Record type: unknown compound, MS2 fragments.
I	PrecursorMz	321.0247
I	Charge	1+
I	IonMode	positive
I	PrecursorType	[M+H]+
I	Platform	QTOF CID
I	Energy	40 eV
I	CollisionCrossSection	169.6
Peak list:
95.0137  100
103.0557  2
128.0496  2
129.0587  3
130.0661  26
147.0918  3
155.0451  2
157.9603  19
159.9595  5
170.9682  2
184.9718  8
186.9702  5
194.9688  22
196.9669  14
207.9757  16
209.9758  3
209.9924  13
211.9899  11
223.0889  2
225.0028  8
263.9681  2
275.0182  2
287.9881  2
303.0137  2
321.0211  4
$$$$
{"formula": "C14H13BrN2O2", "smiles": "O=C(NC(c1cncc(Br)c1)C1CC1)c1ccoc1"}
